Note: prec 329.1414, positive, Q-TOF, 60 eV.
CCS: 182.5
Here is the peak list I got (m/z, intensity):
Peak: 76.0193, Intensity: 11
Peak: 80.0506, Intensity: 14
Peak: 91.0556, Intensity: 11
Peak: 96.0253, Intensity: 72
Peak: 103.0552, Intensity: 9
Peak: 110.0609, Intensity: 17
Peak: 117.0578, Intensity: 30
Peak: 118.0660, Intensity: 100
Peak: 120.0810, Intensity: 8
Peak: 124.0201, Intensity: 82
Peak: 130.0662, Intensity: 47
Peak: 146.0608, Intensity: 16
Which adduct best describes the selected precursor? [M+H]+
What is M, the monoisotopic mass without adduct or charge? 328.1336
Possible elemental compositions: C18H21N2O2P (+0.2 ppm), C11H23Cl2FN6 (-1.2 ppm), C17H17FN4O2 (+1.7 ppm); 51 CHNOPSFCl formulas within 10 ppm
Which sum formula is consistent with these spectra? C17H17FN4O2
Annotate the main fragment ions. 124.0201 C6H3FNO+; 120.0810 C8H10N+; 96.0253 C5H3FN+
Assigned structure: CN1C(=O)CC(CNC(=O)c2ccncc2F)C1c1cccnc1
